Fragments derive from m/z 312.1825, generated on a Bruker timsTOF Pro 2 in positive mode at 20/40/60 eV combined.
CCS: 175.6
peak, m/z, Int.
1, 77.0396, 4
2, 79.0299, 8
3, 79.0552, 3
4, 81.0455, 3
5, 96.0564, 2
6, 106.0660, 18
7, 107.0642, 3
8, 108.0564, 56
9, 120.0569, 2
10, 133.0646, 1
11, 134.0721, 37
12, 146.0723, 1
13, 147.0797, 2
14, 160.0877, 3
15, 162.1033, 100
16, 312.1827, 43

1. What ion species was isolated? [M+H]+
2. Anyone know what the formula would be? C17H21N5O
3. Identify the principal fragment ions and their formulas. 162.1033 C9H12N3+; 134.0721 C7H8N3+; 108.0564 C5H6N3+; 106.0660 C7H8N+; 79.0299 C4H3N2+
4. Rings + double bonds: 10
5. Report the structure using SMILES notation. n1cccnc1N1CCC(NC(=O)c2ncc(C)cc2C)CC1
